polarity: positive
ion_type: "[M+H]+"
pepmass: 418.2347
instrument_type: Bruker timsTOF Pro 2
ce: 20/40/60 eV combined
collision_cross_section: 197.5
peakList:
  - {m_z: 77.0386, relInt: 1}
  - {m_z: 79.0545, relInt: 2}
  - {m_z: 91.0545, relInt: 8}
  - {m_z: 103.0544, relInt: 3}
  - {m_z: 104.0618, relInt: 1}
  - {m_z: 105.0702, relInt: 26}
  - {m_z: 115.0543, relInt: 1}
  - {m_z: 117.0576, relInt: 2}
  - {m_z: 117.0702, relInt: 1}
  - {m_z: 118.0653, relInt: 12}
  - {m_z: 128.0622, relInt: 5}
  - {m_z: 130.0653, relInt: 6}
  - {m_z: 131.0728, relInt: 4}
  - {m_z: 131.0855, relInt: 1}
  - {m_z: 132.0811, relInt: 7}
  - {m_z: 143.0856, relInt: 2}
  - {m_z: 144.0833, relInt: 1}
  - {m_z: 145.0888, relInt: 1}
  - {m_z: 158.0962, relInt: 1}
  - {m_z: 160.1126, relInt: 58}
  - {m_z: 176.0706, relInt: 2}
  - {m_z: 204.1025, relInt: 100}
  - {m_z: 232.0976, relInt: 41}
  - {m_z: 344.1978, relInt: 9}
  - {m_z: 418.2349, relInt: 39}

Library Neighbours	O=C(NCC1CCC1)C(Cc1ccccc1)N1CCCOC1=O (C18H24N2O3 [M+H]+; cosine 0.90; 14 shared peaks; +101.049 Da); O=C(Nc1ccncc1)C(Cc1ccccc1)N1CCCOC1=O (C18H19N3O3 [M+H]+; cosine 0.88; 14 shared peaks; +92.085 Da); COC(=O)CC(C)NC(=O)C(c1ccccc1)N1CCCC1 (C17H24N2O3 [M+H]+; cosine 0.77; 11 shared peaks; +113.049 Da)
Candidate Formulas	C17H34F3N3O3S (+0.3 ppm), C22H31N3O5 (+2.5 ppm), C20H33F2N3O2S (+3.0 ppm), C19H35N3O5S (-5.6 ppm); 79 CHNOPSFCl formulas within 10 ppm
Formula	C22H31N3O5
Fragments	344.1978 C19H26N3O3+, 232.0976 C13H14NO3+, 204.1025 C12H14NO2+, 160.1126 C11H14N+, 132.0811 C9H10N+, 118.0653 C8H8N+, 105.0702 C8H9+, 91.0545 C7H7+
Diagnostic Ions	91.0545 = benzyl/tropylium
Rdbe	9
Smiles	COC(=O)CC(C)N1CCN(C(=O)C(Cc2ccccc2)N2CCCOC2=O)CC1
Name	methyl 3-{4-[2-(2-oxo-1,3-oxazinan-3-yl)-3-phenylpropanoyl]piperazin-1-yl}butanoate
